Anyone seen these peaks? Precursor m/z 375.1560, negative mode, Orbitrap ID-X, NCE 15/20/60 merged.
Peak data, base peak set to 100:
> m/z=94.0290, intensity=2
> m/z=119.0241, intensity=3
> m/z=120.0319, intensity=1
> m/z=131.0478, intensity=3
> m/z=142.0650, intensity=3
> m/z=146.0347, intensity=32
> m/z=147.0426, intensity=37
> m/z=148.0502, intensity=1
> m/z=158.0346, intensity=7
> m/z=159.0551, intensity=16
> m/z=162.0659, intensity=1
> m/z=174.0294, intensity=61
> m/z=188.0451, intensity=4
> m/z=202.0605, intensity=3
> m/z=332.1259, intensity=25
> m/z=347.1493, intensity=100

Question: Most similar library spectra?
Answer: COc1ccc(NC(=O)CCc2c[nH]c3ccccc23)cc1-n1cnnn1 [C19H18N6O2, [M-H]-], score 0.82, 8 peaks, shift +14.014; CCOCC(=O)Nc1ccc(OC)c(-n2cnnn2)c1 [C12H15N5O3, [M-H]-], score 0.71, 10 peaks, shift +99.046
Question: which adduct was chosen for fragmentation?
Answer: [M-H]-
Question: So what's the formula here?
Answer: C20H20N6O2
Question: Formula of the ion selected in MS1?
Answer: C20H19N6O2-
Question: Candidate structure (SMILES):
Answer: COc1ccc(NC(=O)CCCc2c[nH]c3ccccc23)cc1-n1cnnn1
